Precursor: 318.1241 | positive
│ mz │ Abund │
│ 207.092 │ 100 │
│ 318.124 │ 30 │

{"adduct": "[M+H]+", "candidate_formulas": "C19H15N3O2 (+1.3 ppm), C11H16F5N3O2 (+1.8 ppm), C10H21ClFN3O5 (+4.6 ppm); 27 CHNOPSFCl formulas within 5 ppm", "formula": "C19H15N3O2", "fragments": "207.092 C14H11N2+", "groups": "amide; benzene ring; furan; imidazole", "smiles": "O=C(NC(c1ccccc1)c1nc2ccccc2[nH]1)c1ccco1", "instrument": "Orbitrap ID-X", "collision_energy": "NCE 20"}
